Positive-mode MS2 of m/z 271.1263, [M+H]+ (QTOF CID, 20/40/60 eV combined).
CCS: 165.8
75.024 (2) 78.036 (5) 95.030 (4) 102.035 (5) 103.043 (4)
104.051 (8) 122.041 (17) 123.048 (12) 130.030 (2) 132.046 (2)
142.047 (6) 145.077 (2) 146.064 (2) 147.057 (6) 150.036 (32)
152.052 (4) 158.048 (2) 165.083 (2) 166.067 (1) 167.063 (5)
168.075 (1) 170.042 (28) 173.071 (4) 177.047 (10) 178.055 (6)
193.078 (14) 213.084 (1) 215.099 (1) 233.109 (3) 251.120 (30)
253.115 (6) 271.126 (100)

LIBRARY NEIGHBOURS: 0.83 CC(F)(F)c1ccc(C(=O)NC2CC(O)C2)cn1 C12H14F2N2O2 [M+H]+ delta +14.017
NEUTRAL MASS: 270.1180
CANDIDATE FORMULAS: C13H16F2N2O2 (+3.8 ppm), C15H23ClS (-6.9 ppm), C6H13F3N8O (+9.6 ppm); 22 CHNOPSFCl formulas within 10 ppm
FORMULA: C13H16F2N2O2
SMILES: c1cc(C(=O)NC2CC(C)(O)C2)cnc1C(C)(F)F
